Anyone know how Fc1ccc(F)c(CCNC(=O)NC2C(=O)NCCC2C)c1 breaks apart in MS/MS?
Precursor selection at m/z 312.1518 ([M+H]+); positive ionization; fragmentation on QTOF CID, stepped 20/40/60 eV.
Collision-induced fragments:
strong (>30%): 129.103 [C6H13N2O+] 84.081 [C5H10N+]
medium (5-30%): 111.093 [C6H11N2+]
Ion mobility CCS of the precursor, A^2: 251.9
